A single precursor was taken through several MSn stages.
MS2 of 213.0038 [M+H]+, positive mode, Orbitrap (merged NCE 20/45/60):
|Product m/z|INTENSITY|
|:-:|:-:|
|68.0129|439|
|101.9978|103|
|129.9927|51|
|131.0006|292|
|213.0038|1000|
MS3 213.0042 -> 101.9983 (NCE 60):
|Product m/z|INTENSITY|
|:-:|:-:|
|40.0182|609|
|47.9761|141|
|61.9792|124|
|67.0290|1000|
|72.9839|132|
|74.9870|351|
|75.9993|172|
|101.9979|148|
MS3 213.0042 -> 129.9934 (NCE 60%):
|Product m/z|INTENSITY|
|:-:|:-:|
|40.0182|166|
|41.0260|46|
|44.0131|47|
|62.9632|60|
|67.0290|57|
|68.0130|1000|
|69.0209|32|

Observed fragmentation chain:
C6H5ClF3N2O+ -(C3H2F3O)-> C3H3ClN2+
C6H5ClF3N2O+ -(C2H2F3)-> C4H3ClN2O+
So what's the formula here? C6H4ClF3N2O
Q: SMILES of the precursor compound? FC(F)(F)COc1cnnc(Cl)c1
